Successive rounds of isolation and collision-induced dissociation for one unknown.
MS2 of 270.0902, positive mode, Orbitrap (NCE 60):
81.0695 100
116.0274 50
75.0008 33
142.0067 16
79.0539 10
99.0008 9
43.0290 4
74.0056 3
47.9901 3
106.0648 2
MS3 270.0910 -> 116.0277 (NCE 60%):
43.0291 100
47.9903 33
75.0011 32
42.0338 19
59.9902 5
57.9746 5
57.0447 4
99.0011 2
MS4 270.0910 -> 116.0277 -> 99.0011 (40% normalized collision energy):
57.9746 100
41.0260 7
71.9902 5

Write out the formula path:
C11H16N3O3S+ -(C8H10O3)-> C3H6N3S+ -(H3N)-> C3H3N2S+
Which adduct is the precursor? [M+H]+. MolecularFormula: C11H15N3O3S. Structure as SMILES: C(=O)(O)C1CCCCC1C(=O)Nc1nnc(C)s1.
